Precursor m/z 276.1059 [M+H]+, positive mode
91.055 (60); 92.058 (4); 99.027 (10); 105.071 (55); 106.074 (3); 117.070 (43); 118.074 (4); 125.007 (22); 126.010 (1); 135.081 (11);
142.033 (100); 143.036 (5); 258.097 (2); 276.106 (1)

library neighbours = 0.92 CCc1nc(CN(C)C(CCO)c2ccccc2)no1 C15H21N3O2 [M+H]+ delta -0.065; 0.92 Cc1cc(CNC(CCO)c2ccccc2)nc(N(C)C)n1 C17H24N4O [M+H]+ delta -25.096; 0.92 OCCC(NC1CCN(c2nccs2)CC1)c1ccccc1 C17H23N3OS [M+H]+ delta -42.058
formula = C15H17NO2S
fragments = 142.033 C6H8NOS+, 135.081 C9H11O+, 125.007 C6H5OS+, 117.070 C9H9+, 105.071 C8H9+, 99.027 C5H7S+, 91.055 C7H7+
diagnostic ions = 91.055 = benzyl/tropylium
smiles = Cc1cscc1C(=O)NC(CCO)c1ccccc1
instrument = Bruker timsTOF Pro 2
collision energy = 20 eV
ccs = 161.4
